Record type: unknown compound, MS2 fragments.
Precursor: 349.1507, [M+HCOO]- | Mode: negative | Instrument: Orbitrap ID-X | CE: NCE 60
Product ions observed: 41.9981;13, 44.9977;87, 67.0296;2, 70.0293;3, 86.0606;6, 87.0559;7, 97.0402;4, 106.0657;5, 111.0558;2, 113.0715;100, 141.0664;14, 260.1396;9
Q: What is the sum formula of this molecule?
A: C15H20N4O3
Q: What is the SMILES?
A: O=C(N)NC(C)C(=O)NC1CCN(c2ccc(C)cc2)C1=O
